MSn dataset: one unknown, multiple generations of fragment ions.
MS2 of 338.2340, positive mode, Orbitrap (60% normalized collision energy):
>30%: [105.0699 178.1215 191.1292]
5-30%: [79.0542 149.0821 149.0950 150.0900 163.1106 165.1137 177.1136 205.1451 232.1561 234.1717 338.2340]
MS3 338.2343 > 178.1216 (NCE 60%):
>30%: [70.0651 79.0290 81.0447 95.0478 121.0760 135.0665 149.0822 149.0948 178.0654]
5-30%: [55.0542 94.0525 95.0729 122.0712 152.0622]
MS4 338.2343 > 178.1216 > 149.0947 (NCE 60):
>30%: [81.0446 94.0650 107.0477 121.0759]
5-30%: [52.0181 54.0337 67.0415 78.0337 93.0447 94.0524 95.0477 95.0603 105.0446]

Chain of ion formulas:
C20H28N5+ -(C11H14N)-> C9H14N4+ -(CH3N)-> C8H11N3+
Q: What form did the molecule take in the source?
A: [M+H]+
Q: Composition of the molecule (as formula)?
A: C20H27N5
Q: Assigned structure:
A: CC(c1ccccc1)N1CCN(c2cc(N3CCCC3)ncn2)CC1
